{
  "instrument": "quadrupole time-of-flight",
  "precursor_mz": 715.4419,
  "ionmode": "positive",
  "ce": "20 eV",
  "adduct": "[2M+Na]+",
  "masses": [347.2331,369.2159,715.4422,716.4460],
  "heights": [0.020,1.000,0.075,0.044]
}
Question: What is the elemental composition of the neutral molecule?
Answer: C20H30N2O3
Question: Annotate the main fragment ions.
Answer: 369.2159 C20H30N2NaO3+
Question: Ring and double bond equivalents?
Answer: 7
